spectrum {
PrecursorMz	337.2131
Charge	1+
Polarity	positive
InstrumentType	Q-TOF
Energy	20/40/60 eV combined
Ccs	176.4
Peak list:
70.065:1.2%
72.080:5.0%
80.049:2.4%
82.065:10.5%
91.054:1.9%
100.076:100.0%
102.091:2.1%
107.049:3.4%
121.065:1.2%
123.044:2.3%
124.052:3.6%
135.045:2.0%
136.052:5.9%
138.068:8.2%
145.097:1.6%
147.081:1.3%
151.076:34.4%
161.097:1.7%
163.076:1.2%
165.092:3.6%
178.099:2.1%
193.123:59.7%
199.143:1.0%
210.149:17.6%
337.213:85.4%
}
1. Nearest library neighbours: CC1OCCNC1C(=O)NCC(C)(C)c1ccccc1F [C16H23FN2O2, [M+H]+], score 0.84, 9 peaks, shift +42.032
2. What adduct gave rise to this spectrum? [M+H]+
3. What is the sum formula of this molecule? C18H28N2O4
4. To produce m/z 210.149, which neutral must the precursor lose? C6H9NO2
5. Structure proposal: CC1OCCNC1C(=O)NCC(C)(C)c1ccc(OC)c(OC)c1
